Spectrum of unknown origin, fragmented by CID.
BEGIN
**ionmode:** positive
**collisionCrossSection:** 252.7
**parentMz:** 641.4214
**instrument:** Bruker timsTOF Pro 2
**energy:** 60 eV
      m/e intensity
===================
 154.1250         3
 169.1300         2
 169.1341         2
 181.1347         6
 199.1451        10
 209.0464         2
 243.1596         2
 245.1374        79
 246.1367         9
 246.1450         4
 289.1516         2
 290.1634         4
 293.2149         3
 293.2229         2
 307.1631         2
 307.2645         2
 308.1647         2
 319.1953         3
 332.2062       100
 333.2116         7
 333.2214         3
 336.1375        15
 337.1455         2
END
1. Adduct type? [2M+Na]+
2. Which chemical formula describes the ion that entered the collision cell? C30H54N10NaO4+
3. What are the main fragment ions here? 332.2062 C15H27N5NaO2+, 245.1374 C11H18N4NaO+, 181.1347 C10H17N2O+
4. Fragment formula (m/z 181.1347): C10H17N2O+
5. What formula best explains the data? C15H27N5O2
6. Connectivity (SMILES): CC(C)n1ncnc1CN1CCCC(O)(CC(=O)N(C)C)C1
